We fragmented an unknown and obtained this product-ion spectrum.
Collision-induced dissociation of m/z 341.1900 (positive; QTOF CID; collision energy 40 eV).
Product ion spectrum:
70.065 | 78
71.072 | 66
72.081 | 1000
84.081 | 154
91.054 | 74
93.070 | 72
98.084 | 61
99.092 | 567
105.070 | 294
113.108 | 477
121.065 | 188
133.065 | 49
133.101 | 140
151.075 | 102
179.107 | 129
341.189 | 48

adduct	[M+H]+
formula	C17H28N2O3S
groups	methoxy; tertiary amine; sulfonamide; benzene ring; piperazine
name	1-ethyl-4-[2-methoxy-4-methyl-5-(propan-2-yl)benzenesulfonyl]piperazine
smiles	CCN1CCN(S(=O)(=O)c2cc(C(C)C)c(C)cc2OC)CC1
